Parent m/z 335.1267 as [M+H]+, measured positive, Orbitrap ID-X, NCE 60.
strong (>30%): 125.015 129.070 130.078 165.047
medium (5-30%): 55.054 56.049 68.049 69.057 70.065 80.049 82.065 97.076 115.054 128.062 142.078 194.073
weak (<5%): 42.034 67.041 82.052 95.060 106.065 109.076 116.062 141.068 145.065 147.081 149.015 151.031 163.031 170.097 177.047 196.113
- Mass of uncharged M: 334.1197
- What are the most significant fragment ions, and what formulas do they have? 165.047 C10H10Cl+; 130.078 C10H10+; 125.015 C7H6Cl+
- What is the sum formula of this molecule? C16H19ClN4O2
- Rings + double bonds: 9
- Please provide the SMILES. O=C(O)Cn1cc(CCN2CCCC2c2cccc(Cl)c2)nn1
